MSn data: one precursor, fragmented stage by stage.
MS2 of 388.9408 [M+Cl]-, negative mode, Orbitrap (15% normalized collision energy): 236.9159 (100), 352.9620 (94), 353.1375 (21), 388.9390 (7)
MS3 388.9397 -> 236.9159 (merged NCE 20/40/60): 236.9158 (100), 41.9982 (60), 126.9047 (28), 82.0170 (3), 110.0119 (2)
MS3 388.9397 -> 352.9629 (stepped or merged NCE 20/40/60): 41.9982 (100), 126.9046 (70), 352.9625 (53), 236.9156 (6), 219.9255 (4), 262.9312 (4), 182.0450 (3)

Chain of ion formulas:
C9H11ClIN2O5- -(C5H9ClO3)-> C4H2IN2O2-
C9H11ClIN2O5- -(ClH)-> C9H10IN2O5-
FORMULA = C9H11IN2O5
SMILES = O=c1[nH]c(=O)n(C2CC(O)C(CO)O2)cc1I
NAME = idoxuridine
